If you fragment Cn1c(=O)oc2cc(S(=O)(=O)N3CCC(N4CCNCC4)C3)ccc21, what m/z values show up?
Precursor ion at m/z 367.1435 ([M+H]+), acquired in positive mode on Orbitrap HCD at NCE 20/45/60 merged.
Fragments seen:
44.0495: I = 15
68.0494: I = 15
69.0572: I = 12
87.0916: I = 53
92.0494: I = 17
125.1073: I = 17
127.1104: I = 13
148.0394: I = 37
164.0343: I = 41
176.0457: I = 20
212.0014: I = 64
367.1430: I = 100
